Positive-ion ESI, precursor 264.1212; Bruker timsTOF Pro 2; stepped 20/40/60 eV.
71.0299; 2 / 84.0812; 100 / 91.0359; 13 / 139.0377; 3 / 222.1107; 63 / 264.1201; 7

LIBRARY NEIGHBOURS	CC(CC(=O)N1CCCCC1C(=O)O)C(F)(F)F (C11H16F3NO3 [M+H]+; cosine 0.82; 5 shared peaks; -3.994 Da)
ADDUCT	[M+H-H2O]+
NEUTRAL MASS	281.1239
CANDIDATE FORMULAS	C12H18F3NO3 (+2.2 ppm), C9H20ClN5O3 (-3.5 ppm), C8H17F2N7S (+3.8 ppm), C9H19N3O7 (+7.8 ppm); 15 CHNOPSFCl formulas within 10 ppm
FORMULA	C12H18F3NO3
FRAGMENTS	222.1107 C10H15F3NO+, 91.0359 C4H5F2+, 84.0812 C5H10N+
DIAGNOSTIC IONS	84.0812 = tetrahydropyridinium (piperidine type)
SMILES	C1CCN(C(=O)CC(C)C(F)(F)F)C(CC(=O)O)C1
